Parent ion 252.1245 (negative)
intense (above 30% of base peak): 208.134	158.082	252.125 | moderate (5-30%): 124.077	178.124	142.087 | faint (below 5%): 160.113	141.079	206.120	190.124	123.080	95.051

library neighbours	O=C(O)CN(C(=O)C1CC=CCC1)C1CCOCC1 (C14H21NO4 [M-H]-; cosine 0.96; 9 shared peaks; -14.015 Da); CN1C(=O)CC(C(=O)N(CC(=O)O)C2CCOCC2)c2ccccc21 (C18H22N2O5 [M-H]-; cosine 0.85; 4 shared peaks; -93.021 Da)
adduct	[M-H]-
candidate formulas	C13H19NO4 (+1.5 ppm), C10H20FNO5 (-3.1 ppm), C14H15N5 (-3.8 ppm), C8H20ClN5O2 (+4.8 ppm), C14H20FNS (+6.8 ppm); 9 CHNOPSFCl formulas within 10 ppm
formula	C13H19NO4
smiles	O=C(O)CN(C(=O)C1CC=CC1)C1CCOCC1
instrument	Bruker timsTOF Pro 2
collision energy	stepped 20/40/60 eV
ccs	162.3
